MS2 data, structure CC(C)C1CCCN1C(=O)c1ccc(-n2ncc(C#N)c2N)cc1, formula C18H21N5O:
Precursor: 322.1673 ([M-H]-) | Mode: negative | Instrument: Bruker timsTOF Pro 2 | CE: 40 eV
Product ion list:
| m/z | rel. int. | ion |
|---|---|---|
| 64.0076 | 62 | C3N2- |
| 90.0104 | 999 | C4N3- |
| 116.0388 | 32 |  |
| 182.0596 | 87 |  |
| 256.1456 | 169 |  |
| 322.1680 | 150 | C18H20N5O- |
